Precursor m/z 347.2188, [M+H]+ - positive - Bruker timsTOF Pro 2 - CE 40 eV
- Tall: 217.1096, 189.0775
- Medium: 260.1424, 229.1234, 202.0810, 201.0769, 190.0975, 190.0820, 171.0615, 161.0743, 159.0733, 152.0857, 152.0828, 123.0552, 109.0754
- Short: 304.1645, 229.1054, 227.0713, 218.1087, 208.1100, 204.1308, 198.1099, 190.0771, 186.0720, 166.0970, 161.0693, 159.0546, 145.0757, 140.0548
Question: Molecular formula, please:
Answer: C17H26N6O2
Question: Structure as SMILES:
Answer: CCn1nccc1CN(C)C(=O)c1nn(C)cc1CN1CCC(O)C1
